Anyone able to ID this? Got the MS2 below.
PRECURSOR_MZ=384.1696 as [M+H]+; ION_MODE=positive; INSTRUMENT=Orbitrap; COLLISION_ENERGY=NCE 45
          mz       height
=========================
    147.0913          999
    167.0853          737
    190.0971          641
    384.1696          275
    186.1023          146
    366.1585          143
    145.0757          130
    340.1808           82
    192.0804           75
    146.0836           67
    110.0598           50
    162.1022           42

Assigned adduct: [M+H]+. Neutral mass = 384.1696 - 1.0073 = 383.1623 Da.
How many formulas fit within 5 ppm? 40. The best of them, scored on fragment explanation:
C19H21F4N3O +0.6 ppm, 95%
C16H25N5O4S -1.0 ppm, 95%
C17H18FN9O +1.3 ppm, 97%
C24H21N3O2 -2.7 ppm, 100%
C15H23FN7O2P -3.0 ppm, 98%
Highest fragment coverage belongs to C24H21N3O2, which deviates by -2.7 ppm and has RDBE 16.
The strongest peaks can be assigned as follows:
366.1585 C24H20N3O+, loss of water (H2O)
340.1808 C23H22N3+, loss of CO2
192.0804 C14H10N+, loss of C10H12N2O2
190.0971 C10H12N3O+, loss of C14H10O
186.1023 C11H12N3+, loss of C13H10O2
167.0853 C13H11+, loss of C11H11N3O2
147.0913 C9H11N2+, loss of C15H11NO2
146.0836 C9H10N2+, loss of C15H12NO2
145.0757 C9H9N2+, loss of C15H13NO2
Fragment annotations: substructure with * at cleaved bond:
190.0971 *Nc1c(C)nc2cccc(C)n2c1=O
167.0853 *Cc1ccc(-c2ccccc2)cc1
Taken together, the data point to Cc1nc2cccc(C)n2c(=O)c1NC(=O)Cc1ccc(-c2ccccc2)cc1 (C24H21N3O2).
